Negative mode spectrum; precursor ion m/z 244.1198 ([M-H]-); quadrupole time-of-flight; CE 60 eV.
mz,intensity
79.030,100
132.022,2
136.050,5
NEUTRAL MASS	245.1277
FORMULA	C12H15N5O
SMILES	O=C(Nc1c(C)nn(CC)c1C)c1ccnnc1
